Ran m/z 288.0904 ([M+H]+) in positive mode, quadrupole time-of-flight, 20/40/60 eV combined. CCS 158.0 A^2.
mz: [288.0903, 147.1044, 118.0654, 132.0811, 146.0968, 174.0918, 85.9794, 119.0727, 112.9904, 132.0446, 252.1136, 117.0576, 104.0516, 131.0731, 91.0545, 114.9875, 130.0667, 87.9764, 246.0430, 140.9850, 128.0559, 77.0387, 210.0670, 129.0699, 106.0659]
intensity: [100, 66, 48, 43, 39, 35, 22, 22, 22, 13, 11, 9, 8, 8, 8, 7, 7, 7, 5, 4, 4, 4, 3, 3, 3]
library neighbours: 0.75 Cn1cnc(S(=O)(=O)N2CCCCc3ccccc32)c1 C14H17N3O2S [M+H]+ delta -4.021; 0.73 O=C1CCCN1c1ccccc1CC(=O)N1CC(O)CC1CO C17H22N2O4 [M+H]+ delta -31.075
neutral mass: 287.0825
formula: C15H14ClN3O
fragments: 174.0918 C11H12NO+; 147.1044 C10H13N+; 146.0968 C10H12N+; 132.0811 C9H10N+; 132.0446 C8H6NO+; 119.0727 C8H9N+; 118.0654 C8H8N+; 112.9904 C4H2ClN2+
groups: amide, benzene ring, pyrimidine, aryl chloride
smiles: O=C(c1ncncc1Cl)N1CCCCc2ccccc21
